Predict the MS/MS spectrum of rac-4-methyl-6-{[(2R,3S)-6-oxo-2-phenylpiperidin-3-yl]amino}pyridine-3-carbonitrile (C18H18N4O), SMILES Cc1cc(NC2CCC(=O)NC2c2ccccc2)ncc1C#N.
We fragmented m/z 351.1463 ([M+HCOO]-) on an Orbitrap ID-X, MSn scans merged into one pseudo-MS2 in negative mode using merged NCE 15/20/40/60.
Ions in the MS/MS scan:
40.0191	8 "C2H2N-";
64.0192	12 "C4H2N-";
104.0380	5 "C6H4N2-";
105.0458	10 "C6H5N2-";
117.0457	12 "C7H5N2-";
130.0411	4 "C7H4N3-";
132.0566	51 "C7H6N3-";
143.0614	7 "C9H7N2-";
145.0769	34 "C9H9N2-";
172.0878	69 "C10H10N3-";
198.0671	9 "C11H8N3O-";
305.1406	100 "C18H17N4O-"
